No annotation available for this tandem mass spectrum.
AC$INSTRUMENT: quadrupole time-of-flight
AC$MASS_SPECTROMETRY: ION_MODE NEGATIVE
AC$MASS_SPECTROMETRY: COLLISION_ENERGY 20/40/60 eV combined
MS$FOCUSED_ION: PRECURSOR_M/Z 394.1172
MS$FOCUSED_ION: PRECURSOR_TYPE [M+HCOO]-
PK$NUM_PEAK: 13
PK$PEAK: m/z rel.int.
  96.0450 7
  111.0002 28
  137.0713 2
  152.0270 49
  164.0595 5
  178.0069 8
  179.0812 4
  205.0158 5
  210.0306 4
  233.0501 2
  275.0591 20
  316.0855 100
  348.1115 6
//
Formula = C17H20ClN3O3
Smiles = COCC(NC(=O)Nc1c(C)noc1C1CC1)c1ccc(Cl)cc1
